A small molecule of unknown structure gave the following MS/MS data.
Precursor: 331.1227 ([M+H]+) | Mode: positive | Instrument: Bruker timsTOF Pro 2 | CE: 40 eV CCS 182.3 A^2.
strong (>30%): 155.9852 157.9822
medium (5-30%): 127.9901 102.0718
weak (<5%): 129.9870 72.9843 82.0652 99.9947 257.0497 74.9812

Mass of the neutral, [M+H]+ basis: 331.1227 - 1.0073 = 330.1154 Da
Mass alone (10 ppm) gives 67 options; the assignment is C15H20ClFN2O3, error +2.3 ppm, RDBE 6.
Fragment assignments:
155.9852 C6H3ClNO2+, loss of C9H18FNO
127.9901 C5H3ClNO+, loss of C10H18FNO2
102.0718 C5H9FN+, loss of C10H12ClNO3
With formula C15H20ClFN2O3, the structure that explains the spectrum is CC(C)COc1ncc(C(=O)N2CC(F)CC2CO)cc1Cl.
